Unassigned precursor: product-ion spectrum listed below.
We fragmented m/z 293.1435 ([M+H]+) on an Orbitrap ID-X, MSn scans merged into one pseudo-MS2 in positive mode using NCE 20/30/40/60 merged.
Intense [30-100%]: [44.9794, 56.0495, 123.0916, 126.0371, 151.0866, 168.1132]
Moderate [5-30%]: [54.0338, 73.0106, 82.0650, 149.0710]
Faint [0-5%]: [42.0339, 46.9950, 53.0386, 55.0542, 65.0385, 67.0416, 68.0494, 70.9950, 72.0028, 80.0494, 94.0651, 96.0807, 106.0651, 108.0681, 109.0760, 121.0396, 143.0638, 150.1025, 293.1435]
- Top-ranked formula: C14H20N4OS
- Connectivity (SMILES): c1(C)nn(C)c(C)c1CC(=O)NC(C)c1nc(C)cs1
